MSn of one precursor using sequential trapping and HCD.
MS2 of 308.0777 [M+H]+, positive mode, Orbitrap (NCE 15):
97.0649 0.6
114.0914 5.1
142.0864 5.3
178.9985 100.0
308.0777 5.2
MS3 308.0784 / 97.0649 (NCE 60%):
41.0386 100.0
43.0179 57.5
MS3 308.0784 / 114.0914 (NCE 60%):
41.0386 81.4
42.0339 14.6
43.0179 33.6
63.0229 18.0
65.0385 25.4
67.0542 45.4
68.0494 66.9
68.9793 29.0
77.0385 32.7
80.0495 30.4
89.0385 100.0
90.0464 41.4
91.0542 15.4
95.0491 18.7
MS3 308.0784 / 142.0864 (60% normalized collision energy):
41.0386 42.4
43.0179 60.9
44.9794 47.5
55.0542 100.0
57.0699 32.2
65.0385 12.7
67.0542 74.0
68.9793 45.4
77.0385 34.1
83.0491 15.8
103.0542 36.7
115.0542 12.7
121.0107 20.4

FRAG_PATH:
C15H18NO2S2+, minus C9H9NOS2 gives C6H9O+
C15H18NO2S2+, minus C9H6OS2 gives C6H12NO+
C15H18NO2S2+, minus C8H6S2 gives C7H12NO2+
Question: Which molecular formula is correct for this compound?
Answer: C15H17NO2S2
Question: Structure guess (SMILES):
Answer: O=C(NCc1cc(-c2ccsc2)cs1)C1CCOCC1
